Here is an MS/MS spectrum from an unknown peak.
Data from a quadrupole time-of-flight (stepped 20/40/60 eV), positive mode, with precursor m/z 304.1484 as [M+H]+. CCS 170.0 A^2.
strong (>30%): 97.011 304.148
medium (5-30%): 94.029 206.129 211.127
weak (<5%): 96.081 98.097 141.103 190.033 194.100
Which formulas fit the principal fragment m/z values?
211.127 C11H19N2S+; 206.129 C11H16N3O+; 194.100 C11H16NS+; 190.033 C10H8NOS+; 97.011 C5H5S+; 94.029 C5H4NO+
Precursor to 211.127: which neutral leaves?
C5H3NO
Which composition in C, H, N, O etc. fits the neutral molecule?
C16H21N3OS
Double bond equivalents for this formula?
8
Assigned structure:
O=C(NCC1CCN(Cc2cccs2)CC1)c1cc[nH]c1
Which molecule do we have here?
N-({1-[(thiophen-2-yl)methyl]piperidin-4-yl}methyl)-1H-pyrrole-3-carboxamide
